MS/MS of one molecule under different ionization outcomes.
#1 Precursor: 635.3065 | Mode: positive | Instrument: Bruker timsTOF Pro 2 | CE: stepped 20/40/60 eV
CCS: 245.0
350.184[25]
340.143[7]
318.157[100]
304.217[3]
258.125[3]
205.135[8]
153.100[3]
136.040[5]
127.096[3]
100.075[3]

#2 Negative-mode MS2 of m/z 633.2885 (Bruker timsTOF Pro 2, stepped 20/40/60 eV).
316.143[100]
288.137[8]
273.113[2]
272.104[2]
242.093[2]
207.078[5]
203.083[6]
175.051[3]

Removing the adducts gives 317.1496 from 635.3065 as [2M+H]+, 317.1479 from 633.2885 as [2M-H]-.
FORMULA: C15H19N5O3
FRAGMENTS: from the [2M-H]- precursor, 316.143 C15H18N5O3-; 207.078 C10H11N2O3-; 203.083 C11H11N2O2-; 175.051 C9H7N2O2-
SMILES: n1c(C)cc(C(=O)N2CC(OC)C(c3cn(C)nn3)C2)cc1O
NAME: 4-[(3S,4S)-3-methoxy-4-(1-methyl-1H-1,2,3-triazol-4-yl)pyrrolidine-1-carbonyl]-6-methylpyridin-2-ol
